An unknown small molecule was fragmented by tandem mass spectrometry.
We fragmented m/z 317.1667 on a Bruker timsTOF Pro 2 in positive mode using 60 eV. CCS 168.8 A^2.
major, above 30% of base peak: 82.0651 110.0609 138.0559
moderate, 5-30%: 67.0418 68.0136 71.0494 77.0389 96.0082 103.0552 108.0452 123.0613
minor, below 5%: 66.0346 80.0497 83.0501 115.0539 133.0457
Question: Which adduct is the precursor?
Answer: [M+H]+
Question: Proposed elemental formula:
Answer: C18H21FN2O2
Question: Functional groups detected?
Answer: amide; benzene ring; aryl fluoride
Question: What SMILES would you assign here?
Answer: CC(C)c1ocnc1C(=O)N(CCc1cccc(F)c1)C1CC1
Question: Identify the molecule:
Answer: N-cyclopropyl-N-[2-(3-fluorophenyl)ethyl]-5-(propan-2-yl)-1,3-oxazole-4-carboxamide
